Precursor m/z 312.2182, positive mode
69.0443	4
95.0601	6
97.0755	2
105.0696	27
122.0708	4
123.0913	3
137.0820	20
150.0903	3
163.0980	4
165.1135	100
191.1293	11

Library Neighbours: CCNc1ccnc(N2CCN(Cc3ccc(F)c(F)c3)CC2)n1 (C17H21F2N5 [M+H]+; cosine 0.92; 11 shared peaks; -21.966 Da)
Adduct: [M+H]+
Neutral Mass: 311.2110
Formula: C18H25N5
Fragments: 191.1293 C10H15N4+, 165.1135 C8H13N4+, 137.0820 C6H9N4+, 105.0696 C8H9+, 95.0601 C5H7N2+
Smiles: CCNc1ccnc(N2CCN(CCc3ccccc3)CC2)n1
Instrument: Orbitrap ID-X
Collision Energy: NCE 60%
